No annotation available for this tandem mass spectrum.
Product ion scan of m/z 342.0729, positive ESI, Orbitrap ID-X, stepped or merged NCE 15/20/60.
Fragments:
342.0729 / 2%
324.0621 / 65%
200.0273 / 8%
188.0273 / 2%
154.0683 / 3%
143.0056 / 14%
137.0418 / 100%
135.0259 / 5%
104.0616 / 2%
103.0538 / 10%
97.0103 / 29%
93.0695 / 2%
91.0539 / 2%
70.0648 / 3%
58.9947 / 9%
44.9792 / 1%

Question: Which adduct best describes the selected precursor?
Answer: [M+H]+
Question: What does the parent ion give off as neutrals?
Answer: H2O (water) to 324.0621
Question: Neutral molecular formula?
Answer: C16H17ClFNO2S
Question: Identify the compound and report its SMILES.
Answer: CC(O)(CNC(=O)Cc1c(F)cccc1Cl)Cc1ccsc1
